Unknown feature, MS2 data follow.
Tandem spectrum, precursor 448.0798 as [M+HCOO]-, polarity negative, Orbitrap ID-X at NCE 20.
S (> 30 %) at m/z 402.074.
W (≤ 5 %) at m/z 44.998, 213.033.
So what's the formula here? C16H16F3N3O4S
SMILES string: O=C1NCCCn2cc(S(=O)(=O)NCc3ccc(OC(F)(F)F)cc3)cc21
What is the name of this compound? 1-OXO-N-{[4-(TRIFLUOROMETHOXY)PHENYL]METHYL}-1H,2H,3H,4H,5H-PYRROLO[1,2-A][1,4]DIAZEPINE-8-SULFONAMIDE
